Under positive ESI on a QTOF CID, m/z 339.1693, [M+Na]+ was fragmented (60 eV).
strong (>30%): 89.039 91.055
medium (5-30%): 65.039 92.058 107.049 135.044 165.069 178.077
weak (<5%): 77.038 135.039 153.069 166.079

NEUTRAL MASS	316.1787
PRECURSOR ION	C18H24N2NaO3+
FRAGMENTS	107.049 C7H7O+; 91.055 C7H7+; 89.039 C7H5+
DIAGNOSTIC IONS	91.055 = benzyl/tropylium; 77.038 = phenyl
FORMULA	C18H24N2O3
RDBE	8
GROUPS	amide, alcohol, benzene ring, piperidine
SMILES	C(=O)(c1cccc2c1CCCC2)N1CCCC(O)(CC(N)=O)C1
